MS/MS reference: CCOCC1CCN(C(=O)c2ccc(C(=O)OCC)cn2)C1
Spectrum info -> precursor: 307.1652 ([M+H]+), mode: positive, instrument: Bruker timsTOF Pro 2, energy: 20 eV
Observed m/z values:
156.103 15 C8H14NO2+
180.066 2 C9H10NO3+
233.129 46 C13H17N2O2+
251.141 3 C13H19N2O3+
261.124 31 C14H17N2O3+
279.134 14 C14H19N2O4+
307.165 100 C16H23N2O4+
CCS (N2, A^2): 177.5
